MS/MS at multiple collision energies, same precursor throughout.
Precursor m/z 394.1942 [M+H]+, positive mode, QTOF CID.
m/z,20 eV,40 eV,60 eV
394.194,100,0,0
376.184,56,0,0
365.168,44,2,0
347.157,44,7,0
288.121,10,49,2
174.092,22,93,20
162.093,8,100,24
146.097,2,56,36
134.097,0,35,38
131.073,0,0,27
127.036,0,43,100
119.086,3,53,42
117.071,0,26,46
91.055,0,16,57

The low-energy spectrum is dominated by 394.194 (C20H26F2N3O3+), the high-energy spectrum by 127.036 (C7H5F2+).
1. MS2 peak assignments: 376.184 C20H24F2N3O2+, 365.168 C19H23F2N2O3+, 347.157 C19H21F2N2O2+, 288.121 C17H16F2NO+, 131.073 C9H9N+, 127.036 C7H5F2+
2. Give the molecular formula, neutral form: C20H25F2N3O3
3. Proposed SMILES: CC(=O)NCC12CC(C(=O)NCc3cccc(F)c3F)(C1)C1(CCNCC1)O2
